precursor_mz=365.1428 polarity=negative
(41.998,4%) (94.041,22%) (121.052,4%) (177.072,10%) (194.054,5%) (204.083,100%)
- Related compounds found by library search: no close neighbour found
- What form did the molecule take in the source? [M+HCOO]-
- Formulas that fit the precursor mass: C10H20N6O6 (+0.5 ppm), C16H18F2N4O (-0.8 ppm), C11H24N6OS2 (-2.2 ppm), C13H25ClN4OS (+2.6 ppm), C9H15F3N10 (+4.0 ppm); 20 CHNOPSFCl formulas within 5 ppm
- Give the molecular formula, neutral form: C16H18F2N4O
- State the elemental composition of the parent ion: C17H19F2N4O3-
- List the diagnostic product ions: 41.998 = cyanate
- Functional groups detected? amide, benzene ring, aryl fluoride
- Candidate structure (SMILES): CC(NC(=O)C1(c2ccc(F)cc2F)CCCC1)c1ncn[nH]1
- MS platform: Orbitrap ID-X
- Which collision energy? NCE 60%
